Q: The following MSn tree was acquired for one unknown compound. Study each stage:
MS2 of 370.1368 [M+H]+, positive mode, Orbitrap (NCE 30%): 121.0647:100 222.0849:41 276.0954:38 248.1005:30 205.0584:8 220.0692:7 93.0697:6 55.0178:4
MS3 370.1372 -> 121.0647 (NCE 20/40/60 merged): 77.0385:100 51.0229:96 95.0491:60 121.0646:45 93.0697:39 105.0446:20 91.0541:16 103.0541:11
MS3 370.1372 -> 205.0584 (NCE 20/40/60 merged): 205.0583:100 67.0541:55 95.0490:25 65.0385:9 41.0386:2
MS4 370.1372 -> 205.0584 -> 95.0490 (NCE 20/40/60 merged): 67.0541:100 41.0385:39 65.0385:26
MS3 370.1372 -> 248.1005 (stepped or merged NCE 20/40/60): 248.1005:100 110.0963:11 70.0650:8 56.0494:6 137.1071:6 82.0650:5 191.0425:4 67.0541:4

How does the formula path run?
C17H19F3N3O3+ -(C9H10F3N3O2)-> C8H9O+
C17H19F3N3O3+ -(C9H11NO2)-> C8H8F3N2O+ -(C2HF3N2)-> C6H7O+
C17H19F3N3O3+ -(C7H6O2)-> C10H13F3N3O+
1. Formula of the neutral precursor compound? C17H18F3N3O3
2. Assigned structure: CC(Oc1ccccc1)C(=O)N1CCCC(c2nnc(C(F)(F)F)o2)C1
